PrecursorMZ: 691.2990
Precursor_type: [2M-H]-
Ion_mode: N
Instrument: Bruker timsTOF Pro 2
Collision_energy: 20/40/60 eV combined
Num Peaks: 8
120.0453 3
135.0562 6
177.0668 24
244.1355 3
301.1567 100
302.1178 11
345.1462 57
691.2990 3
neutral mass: 346.1529
formula: C18H22N2O5
fragments: 345.1462 C18H21N2O5-, 301.1567 C17H21N2O3-, 177.0668 C9H9N2O2-
smiles: CN1C(=O)COc2ccc(NC(=O)C3(C(=O)O)C(C)(C)C3(C)C)cc21
